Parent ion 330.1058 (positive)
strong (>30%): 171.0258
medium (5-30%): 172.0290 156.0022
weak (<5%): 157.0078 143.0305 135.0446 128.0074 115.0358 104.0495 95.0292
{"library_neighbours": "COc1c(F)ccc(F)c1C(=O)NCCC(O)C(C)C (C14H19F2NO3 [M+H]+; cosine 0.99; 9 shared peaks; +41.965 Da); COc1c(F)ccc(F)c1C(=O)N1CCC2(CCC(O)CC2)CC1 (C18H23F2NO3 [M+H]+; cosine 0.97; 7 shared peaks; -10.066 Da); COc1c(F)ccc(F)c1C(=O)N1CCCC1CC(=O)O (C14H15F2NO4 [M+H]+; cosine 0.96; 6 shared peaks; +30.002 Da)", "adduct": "[M+H]+", "neutral_mass": "329.0976", "formula": "C17H13F2N3O2", "fragments": "171.0258 C8H5F2O2+, 135.0446 C8H7O2+", "diagnostic_ions": "135.0446 = methylenedioxybenzyl or methoxybenzoyl", "smiles": "COc1c(F)ccc(F)c1C(=O)Nc1cnn(-c2ccccc2)c1", "name": "3,6-difluoro-2-methoxy-N-(1-phenyl-1H-pyrazol-4-yl)benzamide", "instrument": "Bruker timsTOF Pro 2", "collision_energy": "40 eV", "ccs": "178.4"}
